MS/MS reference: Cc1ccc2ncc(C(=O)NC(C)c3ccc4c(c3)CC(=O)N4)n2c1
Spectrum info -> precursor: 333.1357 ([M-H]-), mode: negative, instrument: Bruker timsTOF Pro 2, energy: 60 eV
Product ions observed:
strong (>30%): 131.0620 [C8H7N2-] 158.0623 [C10H8NO-]
medium (5-30%): 157.0516 157.0560
weak (<5%): 132.0428 183.0164
CCS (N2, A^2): 188.9
